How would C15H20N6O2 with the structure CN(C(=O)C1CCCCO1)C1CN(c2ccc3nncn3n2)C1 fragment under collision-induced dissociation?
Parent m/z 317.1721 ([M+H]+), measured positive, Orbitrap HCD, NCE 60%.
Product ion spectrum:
"176.093","7"[C8H10N5+] "174.078","13"[C8H8N5+] "148.062","100"[C6H6N5+] "121.076","7"[C7H9N2+] "121.051","23"[C5H5N4+] "98.060","5"[C5H8NO+] "85.064","45"[C5H9O+] "84.044","6"[C4H6NO+] "72.044","10"[C3H6NO+] "67.054","15"[C5H7+] "57.070","12"[C4H9+] "43.018","7"[C2H3O+]
